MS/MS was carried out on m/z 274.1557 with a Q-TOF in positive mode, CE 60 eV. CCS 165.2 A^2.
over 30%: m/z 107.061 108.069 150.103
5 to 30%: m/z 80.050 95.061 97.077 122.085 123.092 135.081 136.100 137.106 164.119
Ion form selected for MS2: [M+H]+
What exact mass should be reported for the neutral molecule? 273.1477
Formula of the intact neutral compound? C15H19N3O2
Peak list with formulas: 150.103 C8H12N3+; 122.085 C7H10N2+; 108.069 C6H8N2+; 107.061 C6H7N2+; 80.050 C5H6N+
Proposed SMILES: c1(CC)cc(N2CCOC(c3ccco3)C2)nc(C)n1
